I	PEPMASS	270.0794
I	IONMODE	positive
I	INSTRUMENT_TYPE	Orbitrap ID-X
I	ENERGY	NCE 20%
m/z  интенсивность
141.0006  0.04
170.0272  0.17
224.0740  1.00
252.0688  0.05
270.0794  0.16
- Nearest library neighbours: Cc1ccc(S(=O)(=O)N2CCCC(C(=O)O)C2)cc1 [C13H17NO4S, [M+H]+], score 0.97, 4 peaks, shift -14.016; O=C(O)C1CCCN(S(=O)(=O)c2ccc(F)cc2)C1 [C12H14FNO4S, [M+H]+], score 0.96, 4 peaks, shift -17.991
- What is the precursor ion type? [M+H]+
- Composition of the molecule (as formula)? C12H15NO4S
- Can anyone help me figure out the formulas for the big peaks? 252.0688 C12H14NO3S+, 224.0740 C11H14NO2S+, 170.0272 C7H8NO2S+
- Identify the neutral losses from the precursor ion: H2O (water) to 252.0688; CH2O2 (formic acid (or H2O + CO)) to 224.0740
- Deduced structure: O=C(O)C1CCCN(S(=O)(=O)c2ccccc2)C1
- What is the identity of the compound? 1-(phenylsulfonyl)piperidine-3-carboxylic acid
